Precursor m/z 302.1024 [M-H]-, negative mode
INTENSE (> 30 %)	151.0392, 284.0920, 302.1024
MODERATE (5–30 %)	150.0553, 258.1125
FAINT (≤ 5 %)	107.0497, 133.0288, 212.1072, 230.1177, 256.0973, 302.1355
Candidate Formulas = C16H17NO5 (-3.3 ppm), C8H19ClFN5O4 (-4.2 ppm), C7H19F2N7S2 (-4.8 ppm); 18 CHNOPSFCl formulas within 5 ppm
Formula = C16H17NO5
Fragments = 284.0920 C16H14NO4-; 258.1125 C15H16NO3-; 151.0392 C8H7O3-
Rdbe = 9
Groups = carboxylic acid; amide; benzene ring
Smiles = Cc1cc2c(cc1NC(=O)C1CC=CCC1C(=O)O)OCO2
Name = 6-[(6-methyl-1,3-benzodioxol-5-yl)carbamoyl]cyclohex-3-ene-1-carboxylic acid
Instrument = Orbitrap ID-X
Collision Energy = NCE 20
